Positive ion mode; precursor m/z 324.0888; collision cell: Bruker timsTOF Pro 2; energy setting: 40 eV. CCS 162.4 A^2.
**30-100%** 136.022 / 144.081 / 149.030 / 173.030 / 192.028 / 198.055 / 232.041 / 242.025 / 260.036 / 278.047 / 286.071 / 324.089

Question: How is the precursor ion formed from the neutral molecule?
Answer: [M+H]+
Question: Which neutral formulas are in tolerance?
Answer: C11H11ClFN9 (+1.6 ppm), C13H16F3NO3S (+3.8 ppm), C12H19Cl2F4N (-4.8 ppm), C10H17N3O7S (+8.7 ppm); 63 CHNOPSFCl formulas within 10 ppm
Question: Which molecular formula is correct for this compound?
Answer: C13H16F3NO3S
Question: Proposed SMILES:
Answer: CCS(=O)(=O)c1ccccc1N1CCC(O)(C(F)(F)F)C1
